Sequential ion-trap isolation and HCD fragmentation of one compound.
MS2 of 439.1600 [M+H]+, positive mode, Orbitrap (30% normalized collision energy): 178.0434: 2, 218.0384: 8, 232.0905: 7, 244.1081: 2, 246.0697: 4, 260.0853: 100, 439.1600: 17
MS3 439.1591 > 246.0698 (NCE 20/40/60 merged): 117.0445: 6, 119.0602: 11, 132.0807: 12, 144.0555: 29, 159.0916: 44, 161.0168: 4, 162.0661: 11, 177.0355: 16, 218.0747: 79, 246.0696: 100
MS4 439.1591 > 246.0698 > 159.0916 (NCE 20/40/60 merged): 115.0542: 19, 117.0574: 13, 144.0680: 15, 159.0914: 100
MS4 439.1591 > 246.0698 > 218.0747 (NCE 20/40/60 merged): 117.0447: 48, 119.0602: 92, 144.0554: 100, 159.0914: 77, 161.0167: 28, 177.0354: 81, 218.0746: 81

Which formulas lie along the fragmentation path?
C23H24FN4O2S+ -(C11H12FNO)-> C12H12N3OS+ -(C2HNOS)-> C10H11N2+
C23H24FN4O2S+ -(C11H12FNO)-> C12H12N3OS+ -(CO)-> C11H12N3S+
{"formula": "C23H23FN4O2S", "smiles": "CCC(SC1=Nc2ccccc2C2=NC(C(C)C)C(=O)N12)C(=O)Nc1ccc(F)cc1"}
